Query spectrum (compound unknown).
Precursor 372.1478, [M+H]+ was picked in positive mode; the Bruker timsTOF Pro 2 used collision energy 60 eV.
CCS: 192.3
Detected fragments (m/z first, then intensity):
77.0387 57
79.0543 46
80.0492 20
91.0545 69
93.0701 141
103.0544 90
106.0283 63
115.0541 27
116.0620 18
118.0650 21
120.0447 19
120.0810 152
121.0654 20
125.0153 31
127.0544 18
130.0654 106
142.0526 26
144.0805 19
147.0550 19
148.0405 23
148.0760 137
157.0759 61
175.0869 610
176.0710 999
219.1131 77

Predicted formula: C20H22ClN3O2. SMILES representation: O=C(c1cc2c([nH]c1=O)CCCC2)N1CCNCC1c1cccc(Cl)c1.
